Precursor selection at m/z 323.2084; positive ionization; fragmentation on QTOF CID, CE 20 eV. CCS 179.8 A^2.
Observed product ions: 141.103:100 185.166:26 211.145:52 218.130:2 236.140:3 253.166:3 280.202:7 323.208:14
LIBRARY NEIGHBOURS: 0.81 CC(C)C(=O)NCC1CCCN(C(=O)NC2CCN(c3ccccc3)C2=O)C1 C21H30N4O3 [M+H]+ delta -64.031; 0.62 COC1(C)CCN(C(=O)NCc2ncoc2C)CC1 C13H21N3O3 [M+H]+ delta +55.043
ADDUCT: [M+H]+
CANDIDATE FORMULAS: C16H26N4O3 (+2.0 ppm), C15H30O7 (+6.1 ppm), C16H29ClF2N2 (+7.4 ppm), C13H30N4O3S (-8.5 ppm), C14H25F3N4O (+9.6 ppm); 17 CHNOPSFCl formulas within 10 ppm
FORMULA: C16H26N4O3
SMILES: Cc1noc(C)c1NC(=O)N1CCCC(CNC(=O)C(C)C)C1
